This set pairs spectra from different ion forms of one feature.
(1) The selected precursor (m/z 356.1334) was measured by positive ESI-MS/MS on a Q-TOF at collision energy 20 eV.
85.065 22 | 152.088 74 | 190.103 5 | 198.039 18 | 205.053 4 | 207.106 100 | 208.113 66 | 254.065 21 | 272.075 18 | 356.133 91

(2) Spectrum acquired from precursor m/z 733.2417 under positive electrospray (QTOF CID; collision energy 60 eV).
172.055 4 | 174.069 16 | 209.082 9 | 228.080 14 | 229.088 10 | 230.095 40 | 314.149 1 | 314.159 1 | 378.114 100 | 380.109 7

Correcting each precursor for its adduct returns 355.1261 from 356.1334 as [M+H]+, 355.1262 from 733.2417 as [2M+Na]+.
FORMULA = C17H22FNO4S
FRAGMENTS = from the [2M+Na]+ precursor, 378.114 C17H22FNNaO4S+, 230.095 C12H14FNNaO+, 228.080 C12H12FNNaO+, 174.069 C9H10FNNa+
SMILES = CC(C(=O)N1CCCc2cccc(F)c21)S(=O)(=O)C1CCOCC1
